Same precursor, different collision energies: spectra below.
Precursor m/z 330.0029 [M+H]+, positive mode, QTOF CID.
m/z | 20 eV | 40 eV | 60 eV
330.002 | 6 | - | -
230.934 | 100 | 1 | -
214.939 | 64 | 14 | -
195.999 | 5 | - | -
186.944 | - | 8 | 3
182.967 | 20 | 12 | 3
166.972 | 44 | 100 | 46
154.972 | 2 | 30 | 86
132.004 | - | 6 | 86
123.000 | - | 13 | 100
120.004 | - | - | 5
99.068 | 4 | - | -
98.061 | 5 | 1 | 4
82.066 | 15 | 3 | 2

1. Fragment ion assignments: 230.934 C8H4ClO2S2+; 214.939 C8H4ClOS2+; 166.972 C8H4ClS+; 132.004 C8H4S+; 82.066 C5H8N+
2. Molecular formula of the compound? C13H12ClNO3S2
3. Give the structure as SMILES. O=S(=O)(NC1C2COCC21)c1sc2ccccc2c1Cl
4. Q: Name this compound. 3-chloro-N-[(1R,5S,6R)-3-oxabicyclo[3.1.0]hexan-6-yl]-1-benzothiophene-2-sulfonamide
